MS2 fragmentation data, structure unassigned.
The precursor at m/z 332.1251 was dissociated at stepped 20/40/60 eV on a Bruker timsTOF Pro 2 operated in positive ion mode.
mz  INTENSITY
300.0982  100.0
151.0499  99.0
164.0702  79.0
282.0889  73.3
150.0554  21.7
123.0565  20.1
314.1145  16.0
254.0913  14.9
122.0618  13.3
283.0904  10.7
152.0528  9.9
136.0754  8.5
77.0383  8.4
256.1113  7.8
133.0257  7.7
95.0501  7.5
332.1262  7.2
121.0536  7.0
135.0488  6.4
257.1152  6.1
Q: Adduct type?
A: [M+H]+
Q: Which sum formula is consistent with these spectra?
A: C16H17N3O5
Q: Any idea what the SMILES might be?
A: COCc1cc(NC(=O)c2c(C)c(C)n[nH]c2=O)cc(C(=O)O)c1
